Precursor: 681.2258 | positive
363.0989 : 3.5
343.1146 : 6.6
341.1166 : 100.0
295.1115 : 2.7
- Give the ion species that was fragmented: [2M+H]+
- So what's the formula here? C15H20N2O5S
- Annotate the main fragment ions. 341.1166 C15H21N2O5S+
- Rings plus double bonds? 7
- MS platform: Bruker timsTOF Pro 2
- Which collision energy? 20 eV
- Collision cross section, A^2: 234.8
